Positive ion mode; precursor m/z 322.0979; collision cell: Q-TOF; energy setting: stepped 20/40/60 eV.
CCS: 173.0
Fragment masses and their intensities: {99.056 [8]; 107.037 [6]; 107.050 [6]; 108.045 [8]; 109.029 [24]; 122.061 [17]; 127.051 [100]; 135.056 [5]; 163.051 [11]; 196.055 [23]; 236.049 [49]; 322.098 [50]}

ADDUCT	[M+H]+
FORMULA	C13H15N5O3S
RDBE	9
SMILES	Cc1occc1-c1nnc(SCC(=O)N2CCNC2=O)n1C
